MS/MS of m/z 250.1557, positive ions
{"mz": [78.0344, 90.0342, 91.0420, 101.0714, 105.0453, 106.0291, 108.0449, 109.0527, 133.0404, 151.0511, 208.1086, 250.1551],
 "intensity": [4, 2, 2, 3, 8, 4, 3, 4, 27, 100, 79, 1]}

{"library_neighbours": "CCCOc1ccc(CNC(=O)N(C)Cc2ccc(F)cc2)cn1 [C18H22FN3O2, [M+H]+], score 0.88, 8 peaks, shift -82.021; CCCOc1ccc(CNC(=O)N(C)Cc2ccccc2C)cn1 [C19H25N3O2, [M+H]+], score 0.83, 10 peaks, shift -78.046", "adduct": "[M+H]+", "candidate_formulas": "C13H19N3O2 (+2.8 ppm), C11H24NO3P (-3.8 ppm), C12H24ClNO2 (-4.5 ppm), C8H20ClN7 (+6.2 ppm); 5 CHNOPSFCl formulas within 10 ppm", "formula": "C13H19N3O2", "fragments": "208.1086 C10H14N3O2+, 151.0511 C7H7N2O2+, 133.0404 C7H5N2O+", "smiles": "CC(C)Oc1ccc(CNC(=O)N2CCC2)cn1", "name": "N-{[6-(propan-2-yloxy)pyridin-3-yl]methyl}azetidine-1-carboxamide", "instrument": "Bruker timsTOF Pro 2", "collision_energy": "stepped 20/40/60 eV"}
